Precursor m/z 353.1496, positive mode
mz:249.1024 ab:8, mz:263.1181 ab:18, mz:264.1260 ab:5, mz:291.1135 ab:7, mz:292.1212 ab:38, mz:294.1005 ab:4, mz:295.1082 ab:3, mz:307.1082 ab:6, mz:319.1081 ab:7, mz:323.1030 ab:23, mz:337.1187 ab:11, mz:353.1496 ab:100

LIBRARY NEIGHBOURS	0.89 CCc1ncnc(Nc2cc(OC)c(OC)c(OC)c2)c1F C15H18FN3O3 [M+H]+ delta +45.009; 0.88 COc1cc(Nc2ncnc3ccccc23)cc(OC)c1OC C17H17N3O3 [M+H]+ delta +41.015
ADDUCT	[M+H]+
CANDIDATE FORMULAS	C20H20N2O4 (0.0 ppm), C8H20F4N8OS (+1.8 ppm), C14H21N6O3P (+3.0 ppm); 38 CHNOPSFCl formulas within 5 ppm
FORMULA	C20H20N2O4
CLASS	Pyridines and derivatives / Phenylpyridines
SMILES	COc1cc(-c2cc(-c3cccc(O)c3)cnc2N)cc(OC)c1OC
INSTRUMENT	Orbitrap ID-X
COLLISION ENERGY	stepped or merged NCE 20/45/60
